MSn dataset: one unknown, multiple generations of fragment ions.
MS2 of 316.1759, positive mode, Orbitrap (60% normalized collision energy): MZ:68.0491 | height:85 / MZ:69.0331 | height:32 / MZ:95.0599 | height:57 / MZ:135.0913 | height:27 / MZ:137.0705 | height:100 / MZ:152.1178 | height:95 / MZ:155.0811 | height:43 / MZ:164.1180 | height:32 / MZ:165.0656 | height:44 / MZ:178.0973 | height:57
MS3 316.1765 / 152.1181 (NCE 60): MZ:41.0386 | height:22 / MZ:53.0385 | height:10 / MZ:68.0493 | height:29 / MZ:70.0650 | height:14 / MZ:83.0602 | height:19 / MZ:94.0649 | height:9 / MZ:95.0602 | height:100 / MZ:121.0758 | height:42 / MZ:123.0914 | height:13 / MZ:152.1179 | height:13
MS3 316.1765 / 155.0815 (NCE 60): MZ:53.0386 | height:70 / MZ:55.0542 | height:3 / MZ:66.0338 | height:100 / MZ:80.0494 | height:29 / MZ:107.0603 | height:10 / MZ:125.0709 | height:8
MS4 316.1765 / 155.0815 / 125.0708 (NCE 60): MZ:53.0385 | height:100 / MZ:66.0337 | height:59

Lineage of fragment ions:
C16H22N5O2+, minus C8H8N2O2 gives C8H14N3+
1. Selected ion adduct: [M+H]+
2. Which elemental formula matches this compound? C16H21N5O2
3. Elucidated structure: Cc1cnn(CC2CN(C(=O)Cn3cnc(C)c(C)c3=O)C2)c1
